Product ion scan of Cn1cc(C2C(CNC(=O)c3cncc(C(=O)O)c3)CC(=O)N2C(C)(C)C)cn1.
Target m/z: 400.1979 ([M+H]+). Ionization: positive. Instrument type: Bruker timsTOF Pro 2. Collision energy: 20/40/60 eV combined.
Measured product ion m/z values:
- MID-SIZE PEAKS, 5–30 %: 121.0771 [C7H9N2+] 133.0769 [C8H9N2+] 150.0195 [C7H4NO3+] 161.0720 [C9H9N2O+] 166.0984 [C8H12N3O+] 222.1607 [C12H20N3O+]
- BIG PEAKS, > 30 %: 178.0985 [C9H12N3O+] 234.1609 [C13H20N3O+]
